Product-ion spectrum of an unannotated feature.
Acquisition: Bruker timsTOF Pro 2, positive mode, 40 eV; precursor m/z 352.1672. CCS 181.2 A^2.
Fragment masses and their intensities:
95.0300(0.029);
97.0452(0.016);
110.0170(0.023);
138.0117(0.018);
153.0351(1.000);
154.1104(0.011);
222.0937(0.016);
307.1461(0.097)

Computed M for [M+H]+: 352.1672 - 1.0073 = 351.1599
Accurate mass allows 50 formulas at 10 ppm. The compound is C17H22FN3O4 (+1.4 ppm, 8 rings plus double bonds).
Given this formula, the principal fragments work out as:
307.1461 C16H20FN2O3+, loss of formamide (or NH3 + CO) (CH3NO)
153.0351 C8H6FO2+, loss of C9H17N3O2
Final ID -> COc1ccc(F)cc1C(=O)N1CCN(C2(C(N)=O)CCOC2)CC1 | C17H22FN3O4
